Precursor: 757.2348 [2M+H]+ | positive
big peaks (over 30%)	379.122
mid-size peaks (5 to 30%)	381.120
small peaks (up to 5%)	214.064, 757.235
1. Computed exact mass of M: 378.1146
2. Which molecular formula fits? C19H20ClFN2O3
3. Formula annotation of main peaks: 379.122 C19H21ClFN2O3+
4. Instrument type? Bruker timsTOF Pro 2
5. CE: 20 eV
6. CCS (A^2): 259.9
